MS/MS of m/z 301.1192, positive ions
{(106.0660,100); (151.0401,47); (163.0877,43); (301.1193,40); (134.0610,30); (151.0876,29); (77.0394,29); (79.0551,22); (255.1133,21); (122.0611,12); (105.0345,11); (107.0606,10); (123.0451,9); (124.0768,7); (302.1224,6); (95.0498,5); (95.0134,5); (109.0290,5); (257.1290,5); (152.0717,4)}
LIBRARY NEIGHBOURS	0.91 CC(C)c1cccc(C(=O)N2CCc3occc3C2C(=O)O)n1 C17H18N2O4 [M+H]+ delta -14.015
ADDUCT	[M+H]+
FORMULA	C16H16N2O4
FRAGMENTS	163.0877 C9H11N2O+, 151.0401 C8H7O3+, 106.0660 C7H8N+
NAME	5-(4,5-dimethylpyridine-2-carbonyl)-4H,5H,6H,7H-furo[3,2-c]pyridine-4-carboxylic acid
SMILES	Cc1cnc(C(=O)N2CCc3occc3C2C(=O)O)cc1C
INSTRUMENT	Bruker timsTOF Pro 2
COLLISION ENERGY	20/40/60 eV combined
CCS	168.5
